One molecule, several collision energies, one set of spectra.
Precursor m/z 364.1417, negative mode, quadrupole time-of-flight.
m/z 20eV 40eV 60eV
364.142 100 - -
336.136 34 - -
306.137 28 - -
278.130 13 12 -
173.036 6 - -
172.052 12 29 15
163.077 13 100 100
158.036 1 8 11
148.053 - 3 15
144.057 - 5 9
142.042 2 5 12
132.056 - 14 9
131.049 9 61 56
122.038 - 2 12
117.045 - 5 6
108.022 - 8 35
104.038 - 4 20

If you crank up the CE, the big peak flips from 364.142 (C19H18N5O3-) to 163.077 (C10H11O2-).
Q: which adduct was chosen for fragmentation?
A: [M-H]-
Q: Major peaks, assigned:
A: 306.137 C17H16N5O-, 163.077 C10H11O2-, 131.049 C9H7O-
Q: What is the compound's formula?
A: C19H19N5O3
Q: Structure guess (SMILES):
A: C1(C)(C)Cc2cccc(OCC(=O)Nc3cccc(-n4cnnn4)c3)c2O1
Q: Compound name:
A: 2-[(2,2-dimethyl-2,3-dihydro-1-benzofuran-7-yl)oxy]-N-[3-(1H-1,2,3,4-tetrazol-1-yl)phenyl]acetamide
